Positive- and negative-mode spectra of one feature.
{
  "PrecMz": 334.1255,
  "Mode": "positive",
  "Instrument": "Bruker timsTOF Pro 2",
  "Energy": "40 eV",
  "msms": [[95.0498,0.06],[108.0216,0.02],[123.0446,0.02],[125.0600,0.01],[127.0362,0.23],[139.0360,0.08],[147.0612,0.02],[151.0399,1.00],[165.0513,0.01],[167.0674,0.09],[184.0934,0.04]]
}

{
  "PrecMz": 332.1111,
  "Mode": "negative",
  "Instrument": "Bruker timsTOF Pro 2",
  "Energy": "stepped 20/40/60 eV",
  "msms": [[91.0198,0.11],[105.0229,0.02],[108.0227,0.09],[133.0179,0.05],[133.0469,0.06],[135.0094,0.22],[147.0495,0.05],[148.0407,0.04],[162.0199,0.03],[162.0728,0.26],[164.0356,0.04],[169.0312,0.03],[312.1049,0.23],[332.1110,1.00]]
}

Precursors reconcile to 333.1182 from 334.1255 as [M+H]+; 333.1184 from 332.1111 as [M-H]-.
{"formula": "C18H17F2NO3", "fragments": "from the [M+H]+ precursor, 184.0934 C10H12F2N+, 167.0674 C10H9F2+, 151.0399 C8H7O3+, 139.0360 C8H5F2+, 127.0362 C7H5F2+", "name": "N-{[1-(2,4-difluorophenyl)cyclopropyl]methyl}-2-hydroxy-4-methoxybenzamide", "smiles": "COc1ccc(C(=O)NCC2(c3ccc(F)cc3F)CC2)c(O)c1"}
